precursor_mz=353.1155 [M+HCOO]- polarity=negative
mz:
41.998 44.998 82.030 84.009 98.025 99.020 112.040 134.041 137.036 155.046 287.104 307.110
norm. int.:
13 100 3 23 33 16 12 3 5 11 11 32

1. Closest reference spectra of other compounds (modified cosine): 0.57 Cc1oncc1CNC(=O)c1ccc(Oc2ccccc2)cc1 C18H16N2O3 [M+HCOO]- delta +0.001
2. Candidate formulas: C15H17FN2O4 (+0.2 ppm), C7H19ClF2N6O3 (-0.7 ppm), C13H19F3N2OS (+0.9 ppm), C16H18F2N2S (+4.6 ppm); 23 CHNOPSFCl formulas within 5 ppm
3. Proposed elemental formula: C15H17FN2O4
4. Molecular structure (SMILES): N(CC(OC)c1cccc(F)c1)C(=O)CN1C(=O)CCC1=O
5. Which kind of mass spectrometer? Orbitrap ID-X, MSn scans merged into one pseudo-MS2
6. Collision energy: stepped or merged NCE 15/20/40/60
